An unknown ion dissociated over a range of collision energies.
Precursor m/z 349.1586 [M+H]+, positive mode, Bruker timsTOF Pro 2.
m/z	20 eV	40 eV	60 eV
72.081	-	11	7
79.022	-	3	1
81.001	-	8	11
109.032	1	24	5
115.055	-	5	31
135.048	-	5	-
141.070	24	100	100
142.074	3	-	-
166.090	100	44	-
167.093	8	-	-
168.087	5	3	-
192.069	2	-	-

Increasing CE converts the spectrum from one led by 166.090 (C6H16NO2S+) to one led by 141.070 (C11H9+).
{"fragments": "166.090 C6H16NO2S+; 141.070 C11H9+; 109.032 C3H9O2S+; 81.001 CH5O2S+; 72.081 C4H10N+", "formula": "C18H24N2O3S", "smiles": "CCS(=O)(=O)CC(C)N(C)C(=O)NCc1cccc2ccccc12"}
